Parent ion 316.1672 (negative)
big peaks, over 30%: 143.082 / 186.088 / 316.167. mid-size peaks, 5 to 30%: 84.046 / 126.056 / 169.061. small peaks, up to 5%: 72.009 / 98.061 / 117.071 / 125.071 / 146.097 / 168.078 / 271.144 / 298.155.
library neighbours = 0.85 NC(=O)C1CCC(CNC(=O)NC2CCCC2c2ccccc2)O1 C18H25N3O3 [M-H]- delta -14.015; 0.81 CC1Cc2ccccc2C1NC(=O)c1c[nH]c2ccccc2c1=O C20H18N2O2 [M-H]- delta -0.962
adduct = [M-H]-
candidate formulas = C9H25ClFN7O2 (+0.8 ppm), C17H23N3O3 (+1.7 ppm), C15H20FN7 (-6.1 ppm); 22 CHNOPSFCl formulas within 10 ppm
formula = C17H23N3O3
name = N-[(5-carbamoyloxolan-2-yl)methyl]-2,3,4,5-tetrahydro-1H-3-benzazepine-3-carboxamide
smiles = C1CN(C(=O)NCC2CCC(C(N)=O)O2)CCc2ccccc21
instrument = Bruker timsTOF Pro 2
collision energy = 20/40/60 eV combined
ccs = 178.4
